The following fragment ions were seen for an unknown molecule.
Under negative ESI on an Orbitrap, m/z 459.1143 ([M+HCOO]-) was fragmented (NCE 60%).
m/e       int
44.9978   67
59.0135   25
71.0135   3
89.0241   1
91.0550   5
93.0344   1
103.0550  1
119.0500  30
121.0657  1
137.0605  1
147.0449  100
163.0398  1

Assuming [M+HCOO]-, subtracting the adduct gives 459.1143 - 44.9982 = 414.1161 Da for the neutral.
Of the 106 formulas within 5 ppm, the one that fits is C18H22O11 (-0.3 ppm, RDBE 8).
How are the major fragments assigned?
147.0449 C9H7O2-, loss of C10H16O11
119.0500 C8H7O-, loss of C11H16O12
91.0550 C7H7-, loss of C12H16O13
59.0135 C2H3O2-, loss of C17H20O11; acetate or sugar cross-ring ion
44.9978 CHO2-, loss of C18H22O11
The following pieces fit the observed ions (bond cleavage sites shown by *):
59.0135 *OC(C)=O
Class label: Carbohydrates and carbohydrate conjugates
Taken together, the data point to Asperuloside (C18H22O11; CC(=O)OCC1=CC2OC(=O)C3=COC(OC4OC(CO)C(O)C(O)C4O)C1C32).
Exact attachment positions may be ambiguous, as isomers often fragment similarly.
